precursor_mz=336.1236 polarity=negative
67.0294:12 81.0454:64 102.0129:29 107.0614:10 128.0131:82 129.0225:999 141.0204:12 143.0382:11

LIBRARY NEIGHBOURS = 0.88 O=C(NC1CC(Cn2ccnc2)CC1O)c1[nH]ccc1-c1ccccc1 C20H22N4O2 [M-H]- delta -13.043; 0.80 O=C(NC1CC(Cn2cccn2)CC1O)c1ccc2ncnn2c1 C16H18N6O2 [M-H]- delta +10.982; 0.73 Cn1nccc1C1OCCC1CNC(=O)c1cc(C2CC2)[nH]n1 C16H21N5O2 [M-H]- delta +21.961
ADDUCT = [M-H]-
NEUTRAL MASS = 337.1306
CANDIDATE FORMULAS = C15H20ClN5O2 (+1.0 ppm), C8H22F2N5O5P (-5.3 ppm), C18H16FN5O (-8.9 ppm); 56 CHNOPSFCl formulas within 10 ppm
FORMULA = C15H20ClN5O2
PRECURSOR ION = C15H19ClN5O2-
RDBE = 8
SMILES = C(C(=O)NC1CCOC1c1ccnn1C)n1nc(C)c(Cl)c1C
NAME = 2-(4-chloro-3,5-dimethyl-1H-pyrazol-1-yl)-N-[(2S,3S)-2-(1-methyl-1H-pyrazol-5-yl)oxolan-3-yl]acetamide
INSTRUMENT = Bruker timsTOF Pro 2
COLLISION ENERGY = 60 eV
CCS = 179.8
